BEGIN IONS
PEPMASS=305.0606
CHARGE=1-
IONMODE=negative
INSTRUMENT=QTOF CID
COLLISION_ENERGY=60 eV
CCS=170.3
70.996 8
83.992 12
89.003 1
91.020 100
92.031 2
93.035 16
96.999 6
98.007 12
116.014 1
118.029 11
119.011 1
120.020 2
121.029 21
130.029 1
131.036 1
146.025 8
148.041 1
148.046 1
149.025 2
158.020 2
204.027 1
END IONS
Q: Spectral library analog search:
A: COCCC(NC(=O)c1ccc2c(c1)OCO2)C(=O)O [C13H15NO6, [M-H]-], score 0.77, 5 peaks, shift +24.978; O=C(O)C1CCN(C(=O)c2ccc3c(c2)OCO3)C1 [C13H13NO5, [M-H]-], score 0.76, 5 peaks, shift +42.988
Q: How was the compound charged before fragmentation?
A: [M-H]-
Q: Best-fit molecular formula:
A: C14H14N2O4S
Q: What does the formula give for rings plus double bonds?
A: 9
Q: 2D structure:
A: O=C(NC(CO)Cc1cncs1)c1ccc2c(c1)OCO2
